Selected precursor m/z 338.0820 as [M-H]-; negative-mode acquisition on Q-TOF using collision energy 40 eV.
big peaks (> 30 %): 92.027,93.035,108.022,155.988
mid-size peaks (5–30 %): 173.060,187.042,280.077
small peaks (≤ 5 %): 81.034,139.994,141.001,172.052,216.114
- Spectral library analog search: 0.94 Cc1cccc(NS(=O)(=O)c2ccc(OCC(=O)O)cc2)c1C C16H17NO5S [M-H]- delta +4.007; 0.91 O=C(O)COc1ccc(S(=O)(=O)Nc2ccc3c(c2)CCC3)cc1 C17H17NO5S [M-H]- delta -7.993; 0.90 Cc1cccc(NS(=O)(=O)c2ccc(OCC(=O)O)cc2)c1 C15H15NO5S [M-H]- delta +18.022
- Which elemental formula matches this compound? C14H17N3O5S
- Substructure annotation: carboxylic acid, sulfonamide, benzene ring, pyrazole
- Connectivity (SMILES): CC(C)n1ccc(NS(=O)(=O)c2ccc(OCC(=O)O)cc2)n1
